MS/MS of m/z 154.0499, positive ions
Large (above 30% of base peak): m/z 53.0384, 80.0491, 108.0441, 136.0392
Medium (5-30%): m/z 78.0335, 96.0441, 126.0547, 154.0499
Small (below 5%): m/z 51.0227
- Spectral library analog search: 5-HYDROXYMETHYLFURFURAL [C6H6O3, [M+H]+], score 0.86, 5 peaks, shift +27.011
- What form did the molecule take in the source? [M+H]+
- Candidate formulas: C7H7NO3 (+0.2 ppm), C5H9F2NS (+1.6 ppm)
- Write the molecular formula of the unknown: C7H7NO3
- The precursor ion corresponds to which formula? C7H8NO3+
- Putative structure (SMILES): n1(CC(=O)O)ccccc1=O
- Instrument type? Orbitrap ID-X
- Which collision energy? NCE 20/30/60 merged
